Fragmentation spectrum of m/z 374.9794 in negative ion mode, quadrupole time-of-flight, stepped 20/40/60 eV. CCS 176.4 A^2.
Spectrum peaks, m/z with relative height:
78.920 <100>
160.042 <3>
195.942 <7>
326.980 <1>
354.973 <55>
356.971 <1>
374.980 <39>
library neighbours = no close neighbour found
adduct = [M-H]-
formula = C16H10BrFN2O3
smiles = CN1C(=O)c2ccc(C(=O)Nc3ccc(Br)cc3F)cc2C1=O
